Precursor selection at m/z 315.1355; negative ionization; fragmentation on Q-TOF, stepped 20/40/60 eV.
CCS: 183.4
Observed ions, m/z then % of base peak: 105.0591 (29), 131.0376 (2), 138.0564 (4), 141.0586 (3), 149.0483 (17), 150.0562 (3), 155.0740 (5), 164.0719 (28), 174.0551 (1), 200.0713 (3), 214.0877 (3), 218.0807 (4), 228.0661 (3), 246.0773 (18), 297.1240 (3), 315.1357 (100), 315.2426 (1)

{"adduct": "[M-H]-", "formula": "C17H20N2O4", "smiles": "COC(=O)c1ccc(C)c(NC(=O)C2CC(=O)N(C3CC3)C2)c1"}
